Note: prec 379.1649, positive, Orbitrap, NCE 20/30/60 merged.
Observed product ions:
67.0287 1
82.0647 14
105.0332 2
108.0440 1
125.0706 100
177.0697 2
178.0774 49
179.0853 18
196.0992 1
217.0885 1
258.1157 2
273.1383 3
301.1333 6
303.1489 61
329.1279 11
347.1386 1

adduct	[M+H]+
candidate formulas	C22H22N2O4 (-0.9 ppm), C14H24ClFN6O3 (-1.6 ppm), C22H28ClFS (-2.1 ppm), C13H21F3N8S (+3.8 ppm), C23H18N6 (-4.4 ppm); 46 CHNOPSFCl formulas within 5 ppm
formula	C22H22N2O4
name	Ambrisentan
smiles	COC(c1ccccc1)(c1ccccc1)C(Oc1nc(C)cc(C)n1)C(=O)O
